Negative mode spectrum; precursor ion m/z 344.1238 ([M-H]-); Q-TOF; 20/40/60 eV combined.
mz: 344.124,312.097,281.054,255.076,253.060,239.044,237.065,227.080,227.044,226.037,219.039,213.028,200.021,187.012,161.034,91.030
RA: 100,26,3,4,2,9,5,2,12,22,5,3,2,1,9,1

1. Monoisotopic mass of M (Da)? 345.1300
2. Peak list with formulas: 312.097 C14H13F3N3O2-; 239.044 C11H6F3N2O-; 227.044 C10H6F3N2O-; 226.037 C10H5F3N2O-; 161.034 C6H4F3N2-
3. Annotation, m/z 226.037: C10H5F3N2O-
4. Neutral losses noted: CH4O (methanol) to 312.097
5. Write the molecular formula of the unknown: C15H18F3N3O3
6. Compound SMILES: C(=O)(OC)c1ccc(C(F)(F)F)nc1NC1CCCC1C(=O)NC
